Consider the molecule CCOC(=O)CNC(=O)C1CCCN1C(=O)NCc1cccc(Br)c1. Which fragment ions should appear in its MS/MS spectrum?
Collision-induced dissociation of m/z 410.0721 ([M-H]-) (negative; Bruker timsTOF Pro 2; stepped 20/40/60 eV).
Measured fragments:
153.0671 100 C7H9N2O2-
199.1090 83 C9H15N2O3-
125.0722 12 C6H9N2O-
171.0776 9 C7H11N2O3-
410.0719 5 C17H21BrN3O4-
CCS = 190.5
